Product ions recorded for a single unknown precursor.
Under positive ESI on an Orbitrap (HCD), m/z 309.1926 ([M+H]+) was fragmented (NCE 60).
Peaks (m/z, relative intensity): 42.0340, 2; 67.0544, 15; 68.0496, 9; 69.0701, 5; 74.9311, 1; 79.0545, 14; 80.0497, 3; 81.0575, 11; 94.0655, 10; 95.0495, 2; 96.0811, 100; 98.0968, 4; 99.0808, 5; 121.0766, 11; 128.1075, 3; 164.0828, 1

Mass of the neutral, [M+H]+ basis: 309.1926 - 1.0073 = 308.1853 Da
8 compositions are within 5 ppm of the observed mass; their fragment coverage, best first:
C15H24N4O3 +1.6 ppm, 99%
C9H25N8O2P +4.9 ppm, 94%
C13H26F2N4S +2.3 ppm, 88%
C12H25FN4O4 -2.1 ppm, 79%
C13H29N2O4P -3.8 ppm, 79%
The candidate C15H24N4O3 wins on explained fragment intensity; error +1.6 ppm, RDBE 6.
Can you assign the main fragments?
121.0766 C7H9N2+, loss of C8H16N2O3
99.0808 C6H11O+, loss of C9H14N4O2
96.0811 C6H10N+, loss of C9H15N3O3
94.0655 C6H8N+, loss of C9H17N3O3
81.0575 C5H7N+, loss of C10H18N3O3
79.0545 C6H7+, loss of C9H18N4O3
69.0701 C5H9+, loss of C10H16N4O3
68.0496 C4H6N+, loss of C11H19N3O3
67.0544 C5H7+, loss of C10H18N4O3
Conclusion: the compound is COCC1(O)CCN(C(=O)NC2CCc3[nH]ncc3C2)CC1, formula C15H24N4O3.
